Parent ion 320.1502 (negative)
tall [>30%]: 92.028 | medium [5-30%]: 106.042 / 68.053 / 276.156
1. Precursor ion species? [M-H]-
2. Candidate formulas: C17H23NO5 (-0.5 ppm), C12H24ClN5O3 (+2.2 ppm), C11H21F2N7S (+8.6 ppm); 27 CHNOPSFCl formulas within 10 ppm
3. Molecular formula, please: C17H23NO5
4. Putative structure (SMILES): O=C(O)c1ccc(OCC(O)CN2CCOCC23CCC3)cc1
5. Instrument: Bruker timsTOF Pro 2
6. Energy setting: 40 eV
7. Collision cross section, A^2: 189.3
